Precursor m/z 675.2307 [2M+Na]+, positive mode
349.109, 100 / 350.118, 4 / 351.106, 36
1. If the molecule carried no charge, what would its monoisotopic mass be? 326.1197
2. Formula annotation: C16H20ClFN2O2
3. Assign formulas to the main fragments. 349.109 C16H20ClFN2NaO2+
4. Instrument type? Bruker timsTOF Pro 2
5. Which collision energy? 20 eV
6. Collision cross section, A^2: 242.7
